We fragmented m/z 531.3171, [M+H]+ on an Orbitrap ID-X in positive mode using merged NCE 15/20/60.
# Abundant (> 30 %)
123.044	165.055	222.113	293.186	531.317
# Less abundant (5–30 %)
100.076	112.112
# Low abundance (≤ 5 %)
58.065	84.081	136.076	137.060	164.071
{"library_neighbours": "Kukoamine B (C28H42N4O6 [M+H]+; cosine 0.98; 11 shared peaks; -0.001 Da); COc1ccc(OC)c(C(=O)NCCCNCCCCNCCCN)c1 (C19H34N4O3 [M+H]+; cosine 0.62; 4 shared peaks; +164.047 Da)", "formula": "C28H42N4O6", "precursor_ion": "C28H43N4O6+", "class": "Phenols", "smiles": "O=C(CCc1ccc(O)c(O)c1)NCCCNCCCCNCCCNC(=O)CCc1ccc(O)c(O)c1", "name": "Kukoamine A"}
